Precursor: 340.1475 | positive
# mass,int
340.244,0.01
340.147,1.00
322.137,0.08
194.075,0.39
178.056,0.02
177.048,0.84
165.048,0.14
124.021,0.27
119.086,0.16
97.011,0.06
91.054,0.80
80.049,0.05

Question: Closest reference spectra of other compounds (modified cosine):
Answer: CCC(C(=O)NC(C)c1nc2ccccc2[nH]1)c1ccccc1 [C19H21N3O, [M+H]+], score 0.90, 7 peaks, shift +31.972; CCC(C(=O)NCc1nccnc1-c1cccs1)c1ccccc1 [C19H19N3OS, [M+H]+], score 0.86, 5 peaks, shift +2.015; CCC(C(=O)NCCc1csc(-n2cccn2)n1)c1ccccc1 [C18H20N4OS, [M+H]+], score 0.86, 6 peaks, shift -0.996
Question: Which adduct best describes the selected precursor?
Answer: [M+H]+
Question: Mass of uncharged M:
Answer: 339.1405
Question: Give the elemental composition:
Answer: C19H21N3OS
Question: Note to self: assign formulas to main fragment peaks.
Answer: 194.075 C9H12N3S+, 177.048 C9H9N2S+, 165.048 C8H9N2S+, 119.086 C9H11+, 91.054 C7H7+
Question: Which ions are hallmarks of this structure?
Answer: 91.054 = benzyl/tropylium
Question: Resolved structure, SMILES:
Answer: s1cccc1-c1cnc(CCNC(=O)C(CC)c2ccccc2)[nH]1
Question: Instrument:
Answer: Orbitrap ID-X
Question: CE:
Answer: NCE 20/45/60 merged
